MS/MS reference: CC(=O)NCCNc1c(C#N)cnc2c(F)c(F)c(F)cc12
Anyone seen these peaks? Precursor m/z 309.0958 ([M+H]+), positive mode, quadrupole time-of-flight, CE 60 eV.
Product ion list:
# m/z (Th)	I(rel)	assignment
224.043	59	C10H5F3N3+
207.019	5	C10H2F3N2+
204.038	9
197.032	23	C9H4F3N2+
184.032	5
183.016	12
182.021	12	C9H3F3N+
177.025	37	C9H3F2N2+
176.032	4
170.022	76
169.025	5
162.016	4
158.021	10
150.015	18
143.009	5
86.060	100	C4H8NO+
